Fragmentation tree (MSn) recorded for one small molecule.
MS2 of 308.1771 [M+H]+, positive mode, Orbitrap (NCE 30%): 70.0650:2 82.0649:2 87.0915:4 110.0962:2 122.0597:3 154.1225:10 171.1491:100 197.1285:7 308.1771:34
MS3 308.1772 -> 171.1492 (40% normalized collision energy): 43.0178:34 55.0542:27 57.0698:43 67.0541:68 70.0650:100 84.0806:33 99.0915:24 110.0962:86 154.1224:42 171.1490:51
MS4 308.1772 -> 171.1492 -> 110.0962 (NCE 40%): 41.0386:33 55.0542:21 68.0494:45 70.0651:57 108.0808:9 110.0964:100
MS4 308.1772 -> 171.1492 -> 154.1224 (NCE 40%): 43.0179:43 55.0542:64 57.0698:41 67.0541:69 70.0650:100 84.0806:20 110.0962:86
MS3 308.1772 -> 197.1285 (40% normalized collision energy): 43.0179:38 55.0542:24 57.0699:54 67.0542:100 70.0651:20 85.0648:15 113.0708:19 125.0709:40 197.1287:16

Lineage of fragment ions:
C16H23FN3O2+ -(C7H4FNO)-> C9H19N2O+ -(C2H7NO)-> C7H12N+
C16H23FN3O2+ -(C7H4FNO)-> C9H19N2O+ -(H3N)-> C9H16NO+
C16H23FN3O2+ -(C6H6FN)-> C10H17N2O2+
Molecular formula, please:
C16H22FN3O2
SMILES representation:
O=C(Nc1ccccc1F)NC1CCN(C2CCOCC2)C1
